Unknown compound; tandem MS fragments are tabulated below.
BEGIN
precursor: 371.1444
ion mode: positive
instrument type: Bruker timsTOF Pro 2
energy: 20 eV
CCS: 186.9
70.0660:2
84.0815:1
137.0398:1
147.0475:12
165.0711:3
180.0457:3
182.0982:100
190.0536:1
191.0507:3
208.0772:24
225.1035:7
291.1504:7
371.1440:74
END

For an [M+H]+ ion, the uncharged species has mass 371.1444 - 1.0073 = 370.1371 Da.
Mass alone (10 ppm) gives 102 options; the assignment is C17H23FN2O4S, error +2.3 ppm, RDBE 7.
Assign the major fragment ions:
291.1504 C16H20FN2O2+, loss of CH4O2S
225.1035 C11H14FN2O2+, loss of C6H10O2S
208.0772 C11H11FNO2+, loss of C6H13NO2S
182.0982 C10H13FNO+, loss of C7H11NO3S
147.0475 C6H11O2S+, loss of C11H13FN2O2
Compound: CS(=O)(=O)CC1(CNC(=O)N2CCC(Oc3cccc(F)c3)C2)CC1; Formula: C17H23FN2O4S
